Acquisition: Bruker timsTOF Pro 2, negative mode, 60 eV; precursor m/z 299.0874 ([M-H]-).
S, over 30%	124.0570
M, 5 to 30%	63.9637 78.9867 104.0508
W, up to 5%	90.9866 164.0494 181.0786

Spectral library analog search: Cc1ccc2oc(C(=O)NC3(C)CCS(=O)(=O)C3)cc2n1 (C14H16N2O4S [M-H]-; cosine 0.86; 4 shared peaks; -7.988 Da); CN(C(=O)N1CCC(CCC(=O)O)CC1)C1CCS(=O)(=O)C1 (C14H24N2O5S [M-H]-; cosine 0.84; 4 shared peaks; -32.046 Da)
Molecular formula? C13H17FN2O3S
Formula, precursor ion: C13H16FN2O3S-
Key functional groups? amide; sulfone; tertiary amine; benzene ring; aryl fluoride
Annotated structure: Cc1ccc(NC(=O)CN2CCS(=O)(=O)CC2)cc1F
Chemical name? 2-(1,1-dioxo-1lambda6-thiomorpholin-4-yl)-N-(3-fluoro-4-methylphenyl)acetamide
